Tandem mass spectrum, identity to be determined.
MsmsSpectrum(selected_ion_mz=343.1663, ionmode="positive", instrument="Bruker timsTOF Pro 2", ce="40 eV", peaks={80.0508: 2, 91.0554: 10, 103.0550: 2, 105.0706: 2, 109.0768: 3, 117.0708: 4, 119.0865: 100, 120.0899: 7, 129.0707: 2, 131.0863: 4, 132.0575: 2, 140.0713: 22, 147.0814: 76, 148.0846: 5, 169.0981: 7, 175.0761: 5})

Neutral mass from [M+H]+: 343.1663 - 1.0073 = 342.1590 Da.
Mass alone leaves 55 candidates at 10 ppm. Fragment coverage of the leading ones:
C16H23FN2O5 -0.2 ppm, 100%
C12H22N8O2S +1.1 ppm, 99%
C19H22N2O4 +3.1 ppm, 99%
C13H23N6O3P +6.1 ppm, 100%
Result: C19H22N2O4 (+3.1 ppm, RDBE 10). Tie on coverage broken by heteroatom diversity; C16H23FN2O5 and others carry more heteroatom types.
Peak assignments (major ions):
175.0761 C11H11O2+, loss of C8H12N2O2
169.0981 C8H13N2O2+, loss of C11H10O2
147.0814 C10H11O+, loss of C9H12N2O3
140.0713 C7H10NO2+, loss of C12H13NO2
131.0863 C10H11+, loss of C9H12N2O4
119.0865 C9H11+, loss of C10H12N2O4
117.0708 C9H9+, loss of C10H14N2O4
91.0554 C7H7+, loss of C12H16N2O4; benzyl/tropylium
Which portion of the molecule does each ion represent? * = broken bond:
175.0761 *C(=O)C1Cc2cc(C)c(C)cc2O1
169.0981 *N1CC(c2cc(COC)on2)C1
147.0814 *C1Cc2cc(C)c(C)cc2O1
119.0865 *Cc1cc(C)c(C)cc1*
Output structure C(=O)(C1Cc2cc(C)c(C)cc2O1)N1CC(c2cc(COC)on2)C1, formula C19H22N2O4.
